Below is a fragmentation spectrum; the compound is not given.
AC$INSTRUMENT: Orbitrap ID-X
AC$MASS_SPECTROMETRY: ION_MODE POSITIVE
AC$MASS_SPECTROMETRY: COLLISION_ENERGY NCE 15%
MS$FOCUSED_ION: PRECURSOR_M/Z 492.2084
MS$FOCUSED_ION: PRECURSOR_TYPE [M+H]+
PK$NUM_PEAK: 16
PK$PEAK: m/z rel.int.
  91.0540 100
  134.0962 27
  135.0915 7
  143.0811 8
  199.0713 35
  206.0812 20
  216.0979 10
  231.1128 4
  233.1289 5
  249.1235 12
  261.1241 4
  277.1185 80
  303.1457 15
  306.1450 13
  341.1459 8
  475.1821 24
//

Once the [M+H]+ adduct is accounted for, M = 492.2084 - 1.0073 = 491.2011 Da.
Mass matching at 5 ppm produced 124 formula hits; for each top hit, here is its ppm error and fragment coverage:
C17H34N9O2PS2 -0.7 ppm, 100%
C22H29N5O8 -1.0 ppm, 100%
C16H30N9O7P +1.1 ppm, 100%
Tied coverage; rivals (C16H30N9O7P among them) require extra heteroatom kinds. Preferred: C22H29N5O8, -1.0 ppm, RDBE 11.
Fragment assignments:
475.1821 C22H27N4O8+, loss of ammonia (H3N)
303.1457 C15H19N4O3+, loss of C7H11NO5
277.1185 C14H17N2O4+, loss of C8H13N3O4
206.0812 C11H12NO3+, loss of C11H18N4O5
199.0713 C8H11N2O4+, loss of C14H19N3O4
134.0962 C9H12N+, loss of C13H18N4O8
91.0540 C7H7+, loss of C15H23N5O8; benzyl/tropylium
Putative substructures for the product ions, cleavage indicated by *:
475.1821 *C(=O)CN(NC(=O)C(C)NC(=O)C(C)NC(=O)OCc1ccccc1)C(=O)C=CC(=O)OCC
277.1185 *C(=O)C(C)NC(=O)C(C)NC(=O)OCc1ccccc1
206.0812 *C(=O)C(C)NC(=O)OCc1ccccc1
199.0713 *N(CC(N)=O)C(=O)C=CC(=O)OCC
Note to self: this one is CCOC(=O)C=CC(=O)N(CC(N)=O)NC(=O)C(C)NC(=O)C(C)NC(=O)OCc1ccccc1, C22H29N5O8.
